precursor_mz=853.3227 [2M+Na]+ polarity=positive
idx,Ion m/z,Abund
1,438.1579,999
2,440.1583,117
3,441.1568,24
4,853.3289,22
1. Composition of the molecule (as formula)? C20H25N5O3S
2. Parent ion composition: C40H50N10NaO6S2+
3. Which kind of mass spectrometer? Bruker timsTOF Pro 2
4. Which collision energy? stepped 20/40/60 eV
5. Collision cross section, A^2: 286.4
